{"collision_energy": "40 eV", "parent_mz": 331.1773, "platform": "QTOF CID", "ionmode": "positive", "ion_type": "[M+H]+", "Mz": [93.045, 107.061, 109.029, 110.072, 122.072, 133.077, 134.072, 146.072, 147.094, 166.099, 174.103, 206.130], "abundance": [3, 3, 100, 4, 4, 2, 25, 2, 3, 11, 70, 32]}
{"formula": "C17H22N4O3", "smiles": "COC1CC(CNC(=O)c2cocc2C)N(c2cc(C)ncn2)C1"}
